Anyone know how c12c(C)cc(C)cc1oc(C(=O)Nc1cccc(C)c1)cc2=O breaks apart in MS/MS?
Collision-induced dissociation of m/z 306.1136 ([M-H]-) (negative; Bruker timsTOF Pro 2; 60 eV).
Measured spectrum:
<peaks>
> Peak: 128.0633 / 5
> Peak: 129.0708 / 39
> Peak: 130.0432 / 8
> Peak: 131.0505 / 7
> Peak: 143.0487 / 2
> Peak: 147.0459 / 10
> Peak: 158.0379 / 7
> Peak: 172.0533 / 52
> Peak: 173.0600 / 100
</peaks>
Collision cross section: 181.5
